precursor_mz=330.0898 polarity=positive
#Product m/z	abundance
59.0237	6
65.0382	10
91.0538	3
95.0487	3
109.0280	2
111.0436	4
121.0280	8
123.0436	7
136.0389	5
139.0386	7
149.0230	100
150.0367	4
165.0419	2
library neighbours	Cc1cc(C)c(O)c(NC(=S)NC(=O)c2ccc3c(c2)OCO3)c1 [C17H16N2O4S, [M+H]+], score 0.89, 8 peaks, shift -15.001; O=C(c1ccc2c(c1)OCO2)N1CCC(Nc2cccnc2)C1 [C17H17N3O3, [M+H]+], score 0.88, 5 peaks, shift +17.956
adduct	[M+H]+
neutral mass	329.0834
formula	C16H15N3O3S
precursor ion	C16H16N3O3S+
name	2-(1,3-benzodioxol-5-ylcarbonyl)-N-(3-methylphenyl)hydrazinecarbothioamide
smiles	Cc1cccc(NC(=S)NNC(=O)c2ccc3c(c2)OCO3)c1
instrument	Orbitrap ID-X
collision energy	NCE 60
